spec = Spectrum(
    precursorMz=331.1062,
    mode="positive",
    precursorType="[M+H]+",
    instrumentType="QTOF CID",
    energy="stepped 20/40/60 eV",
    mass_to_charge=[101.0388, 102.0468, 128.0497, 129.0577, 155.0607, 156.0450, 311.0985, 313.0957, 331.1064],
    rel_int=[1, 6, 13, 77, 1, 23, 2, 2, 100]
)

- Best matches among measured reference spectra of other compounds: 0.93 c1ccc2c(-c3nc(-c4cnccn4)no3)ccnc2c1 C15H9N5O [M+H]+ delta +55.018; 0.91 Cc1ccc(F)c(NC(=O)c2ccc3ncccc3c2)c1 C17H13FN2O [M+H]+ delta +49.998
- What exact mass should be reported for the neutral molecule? 330.0980
- Elemental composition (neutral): C18H13F3N2O
- What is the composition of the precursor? C18H14F3N2O+
- Connectivity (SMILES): Cc1ccc(C(F)(F)F)cc1NC(=O)c1ccc2ncccc2c1
- Name: N-[2-methyl-5-(trifluoromethyl)phenyl]quinoline-6-carboxamide
